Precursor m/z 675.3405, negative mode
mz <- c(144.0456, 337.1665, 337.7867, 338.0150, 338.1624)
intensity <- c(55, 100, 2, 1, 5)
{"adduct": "[2M-H]-", "neutral_mass": "338.1743", "formula": "C19H22N4O2", "smiles": "Cc1cc(C)n(CC(C)CNC(=O)c2cc3ccccc3c(=O)[nH]2)n1", "instrument": "Bruker timsTOF Pro 2", "collision_energy": "stepped 20/40/60 eV", "ccs": "260.1"}
